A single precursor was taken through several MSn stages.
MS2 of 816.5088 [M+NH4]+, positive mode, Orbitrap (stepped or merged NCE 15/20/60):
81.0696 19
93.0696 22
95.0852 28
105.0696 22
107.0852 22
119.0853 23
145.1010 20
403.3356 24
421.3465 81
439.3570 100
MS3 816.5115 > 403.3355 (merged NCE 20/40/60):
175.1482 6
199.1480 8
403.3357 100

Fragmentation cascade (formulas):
C42H74NO14+ -(C12H31NO14)-> C30H43+
Top-ranked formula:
C42H70O14
Class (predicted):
Steroids and steroid derivatives / Steroidal glycosides
Compound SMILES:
CC(=CCCC(CO)C1CCC2(C)C3CCC4C(C)(C)C(OC5OC(CO)C(O)C(O)C5O)CC(O)C45CC35CCC12C)COC1OC(CO)C(O)C(O)C1O
